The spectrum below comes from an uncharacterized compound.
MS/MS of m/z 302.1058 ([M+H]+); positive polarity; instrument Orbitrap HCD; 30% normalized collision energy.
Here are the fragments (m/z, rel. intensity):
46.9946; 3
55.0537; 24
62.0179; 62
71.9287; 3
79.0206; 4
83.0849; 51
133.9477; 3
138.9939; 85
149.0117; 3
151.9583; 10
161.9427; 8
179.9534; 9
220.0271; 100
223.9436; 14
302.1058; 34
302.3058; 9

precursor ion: C16H17ClN3O+
formula: C16H16ClN3O
smiles: N#Cc1nc(-c2ccccc2Cl)oc1NC1CCCCC1
